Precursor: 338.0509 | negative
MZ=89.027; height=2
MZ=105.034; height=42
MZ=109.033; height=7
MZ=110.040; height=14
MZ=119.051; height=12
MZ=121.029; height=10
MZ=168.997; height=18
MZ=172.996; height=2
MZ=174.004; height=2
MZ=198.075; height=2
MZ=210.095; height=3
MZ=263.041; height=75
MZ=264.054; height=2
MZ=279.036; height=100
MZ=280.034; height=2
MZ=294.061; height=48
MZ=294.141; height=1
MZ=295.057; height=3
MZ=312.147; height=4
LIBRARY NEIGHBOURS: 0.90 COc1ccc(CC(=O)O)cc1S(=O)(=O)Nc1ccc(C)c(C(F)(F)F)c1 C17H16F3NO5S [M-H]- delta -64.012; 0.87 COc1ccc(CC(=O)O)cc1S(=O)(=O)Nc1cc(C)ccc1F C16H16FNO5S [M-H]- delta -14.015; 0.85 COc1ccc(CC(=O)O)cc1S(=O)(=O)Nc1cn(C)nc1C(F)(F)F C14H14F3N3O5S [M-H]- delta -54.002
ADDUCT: [M-H]-
NEUTRAL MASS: 339.0577
FORMULA: C15H14FNO5S
NAME: 2-{3-[(3-fluorophenyl)sulfamoyl]-4-methoxyphenyl}acetic acid
SMILES: COc1ccc(CC(=O)O)cc1S(=O)(=O)Nc1cccc(F)c1
INSTRUMENT: Bruker timsTOF Pro 2
COLLISION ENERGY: stepped 20/40/60 eV
CCS: 176.1
